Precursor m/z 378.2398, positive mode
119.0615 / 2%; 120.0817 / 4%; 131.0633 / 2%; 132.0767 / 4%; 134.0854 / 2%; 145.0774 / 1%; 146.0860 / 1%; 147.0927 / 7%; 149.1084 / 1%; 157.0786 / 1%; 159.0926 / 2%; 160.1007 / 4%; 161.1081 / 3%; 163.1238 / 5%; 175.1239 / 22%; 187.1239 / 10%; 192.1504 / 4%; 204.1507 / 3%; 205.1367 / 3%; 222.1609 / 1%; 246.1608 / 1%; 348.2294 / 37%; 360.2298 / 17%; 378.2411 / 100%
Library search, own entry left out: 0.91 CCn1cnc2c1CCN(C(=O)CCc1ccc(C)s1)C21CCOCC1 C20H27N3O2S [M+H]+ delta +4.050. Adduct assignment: [M+H]+. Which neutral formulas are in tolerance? C20H31N3O4 (+2.8 ppm), C16H33FN5O2P (-8.1 ppm), C17H33ClFN5O (-8.6 ppm); 33 CHNOPSFCl formulas within 10 ppm. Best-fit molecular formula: C20H31N3O4. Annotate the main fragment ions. 360.2298 C20H30N3O3+, 348.2294 C19H30N3O3+, 187.1239 C12H15N2+, 175.1239 C11H15N2+, 147.0927 C9H11N2+. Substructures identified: amide, imidazole. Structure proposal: CCn1cnc2c1CCN(C(=O)CCOCC1CCCO1)C21CCOCC1. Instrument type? Bruker timsTOF Pro 2. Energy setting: 20/40/60 eV combined. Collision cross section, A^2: 188.3.
